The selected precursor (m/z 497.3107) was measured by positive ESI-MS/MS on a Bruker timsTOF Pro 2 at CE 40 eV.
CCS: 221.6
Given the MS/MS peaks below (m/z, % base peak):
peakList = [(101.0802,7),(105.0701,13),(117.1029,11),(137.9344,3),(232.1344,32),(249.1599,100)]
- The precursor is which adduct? [2M+H]+
- Neutral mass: 248.1525
- Formula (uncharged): C14H20N2O2
- Tentative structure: Cc1cccc(CC(=O)N2CCOC(CN)C2)c1
